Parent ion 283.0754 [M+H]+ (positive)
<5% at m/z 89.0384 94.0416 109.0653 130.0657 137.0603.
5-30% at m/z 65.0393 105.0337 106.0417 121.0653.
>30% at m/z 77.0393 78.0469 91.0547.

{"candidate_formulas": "C9H15FN2O5S (-1.6 ppm), C12H14N2O4S (+2.5 ppm), C10H11FN6OS (-6.3 ppm), C11H17F2O2PS (+9.3 ppm); 44 CHNOPSFCl formulas within 10 ppm", "formula": "C12H14N2O4S", "fragments": "121.0653 C8H9O+, 109.0653 C7H9O+, 106.0417 C7H6O+, 105.0337 C7H5O+, 91.0547 C7H7+, 89.0384 C7H5+, 78.0469 C6H6+, 77.0393 C6H5+", "diagnostic_ions": "77.0393 = phenyl", "smiles": "COc1ccc(S(=O)(=O)NCc2cocn2)c(C)c1", "instrument": "Bruker timsTOF Pro 2", "collision_energy": "60 eV", "ccs": "162.2"}
